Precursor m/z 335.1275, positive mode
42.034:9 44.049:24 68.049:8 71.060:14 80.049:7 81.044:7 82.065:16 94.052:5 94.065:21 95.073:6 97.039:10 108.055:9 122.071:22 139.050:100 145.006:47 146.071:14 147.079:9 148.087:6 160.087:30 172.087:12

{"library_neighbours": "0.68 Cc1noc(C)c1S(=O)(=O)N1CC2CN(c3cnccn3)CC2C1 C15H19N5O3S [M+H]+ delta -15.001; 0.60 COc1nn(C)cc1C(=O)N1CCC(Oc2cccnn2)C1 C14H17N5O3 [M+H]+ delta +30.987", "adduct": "[M+H]+", "candidate_formulas": "C10H23FN2O7S (-2.3 ppm), C14H18N6O2S (-2.9 ppm), C11H20Cl2N8 (+4.3 ppm), C12H17F3N6S (+4.4 ppm); 38 CHNOPSFCl formulas within 5 ppm", "formula": "C14H18N6O2S", "precursor_ion": "C14H19N6O2S+", "fragments": "172.087 C10H10N3+; 160.087 C9H10N3+; 146.071 C8H8N3+; 145.006 C4H5N2O2S+; 122.071 C6H8N3+; 94.065 C6H8N+; 82.065 C5H8N+; 44.049 C2H6N+", "smiles": "Cn1cc(S(=O)(=O)N2CC3CN(c4cnccn4)CC3C2)cn1", "instrument": "Orbitrap ID-X", "collision_energy": "60% (normalized)"}
